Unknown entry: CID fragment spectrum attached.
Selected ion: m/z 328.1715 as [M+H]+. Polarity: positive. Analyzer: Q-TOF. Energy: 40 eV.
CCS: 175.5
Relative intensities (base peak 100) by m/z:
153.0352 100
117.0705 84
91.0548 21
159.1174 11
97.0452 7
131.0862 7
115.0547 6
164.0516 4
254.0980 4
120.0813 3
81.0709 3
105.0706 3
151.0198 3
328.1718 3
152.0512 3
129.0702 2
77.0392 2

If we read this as [M+H]+, the neutral should be 328.1715 - 1.0073 = 327.1642 Da.
Formula: C20H22FNO2, +2.3 ppm, RDBE 10 (one of 32 candidates at 10 ppm).
Assigned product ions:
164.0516 C9H7FNO+, loss of C11H16O
153.0352 C8H6FO2+, loss of C12H17N
115.0547 C9H7+, loss of C11H16FNO2
97.0452 C6H6F+, loss of C14H17NO2
91.0548 C7H7+, loss of C13H16FNO2; benzyl/tropylium
Annotation: CC1(C)CC(c2ccccc2)CN1Cc1ccc(F)cc1C(=O)O, C20H22FNO2
